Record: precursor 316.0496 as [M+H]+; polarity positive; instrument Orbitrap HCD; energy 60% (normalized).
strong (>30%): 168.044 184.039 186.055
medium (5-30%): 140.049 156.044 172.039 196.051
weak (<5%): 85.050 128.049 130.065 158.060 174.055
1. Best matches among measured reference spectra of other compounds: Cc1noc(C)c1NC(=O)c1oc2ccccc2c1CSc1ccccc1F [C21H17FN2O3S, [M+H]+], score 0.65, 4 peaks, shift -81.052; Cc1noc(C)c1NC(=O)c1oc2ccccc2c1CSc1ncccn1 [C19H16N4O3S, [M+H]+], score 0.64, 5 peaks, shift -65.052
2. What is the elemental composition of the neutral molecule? C13H9N5O3S
3. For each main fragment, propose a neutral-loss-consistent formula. 168.044 C11H6NO+, 85.050 C2H5N4+
4. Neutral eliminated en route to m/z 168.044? C2H4N4O2S
5. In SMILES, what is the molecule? O=C1Nc2ccc(S(=O)(=O)Nc3ncn[nH]3)c3cccc1c23
6. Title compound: 2-oxo-N-(1H-1,2,4-triazol-5-yl)-1,2-dihydrobenzo[cd]indole-6-sulfonamide
